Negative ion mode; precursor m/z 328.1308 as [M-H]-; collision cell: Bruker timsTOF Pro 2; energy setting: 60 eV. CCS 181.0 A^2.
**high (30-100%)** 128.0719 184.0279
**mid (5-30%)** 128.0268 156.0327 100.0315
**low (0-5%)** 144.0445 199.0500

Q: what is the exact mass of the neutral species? 329.1376
The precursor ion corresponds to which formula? C17H18N3O4-
Main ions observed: 184.0279 C10H4N2O2-; 156.0327 C9H4N2O-; 128.0719 C6H10NO2-
m/z 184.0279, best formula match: C10H4N2O2-
Fragment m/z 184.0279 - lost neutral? C7H14NO2
Proposed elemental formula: C17H19N3O4
rdbe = 10
Does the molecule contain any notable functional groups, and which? carboxylic acid; amide; benzene ring; piperidine
Which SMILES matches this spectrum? Cn1nc(CC(=O)N2CCCCC2C(=O)O)c2ccccc2c1=O
